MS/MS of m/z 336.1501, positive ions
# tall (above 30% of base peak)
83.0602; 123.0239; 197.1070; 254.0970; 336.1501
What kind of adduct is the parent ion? [M+H]+
Candidate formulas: C12H19F6N3O (-1.2 ppm), C20H18FN3O (-1.7 ppm), C9H23F2N5O4S (-3.2 ppm), C15H27ClNO3P (+3.3 ppm); 22 CHNOPSFCl formulas within 5 ppm
What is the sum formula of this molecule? C20H18FN3O
Major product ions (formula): 197.1070 C13H13N2+, 123.0239 C7H4FO+, 83.0602 C4H7N2+
Structure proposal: Cn1cc(C2CN(C(=O)c3ccccc3F)Cc3ccccc32)cn1
Which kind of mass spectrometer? Orbitrap ID-X
Energy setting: NCE 20%
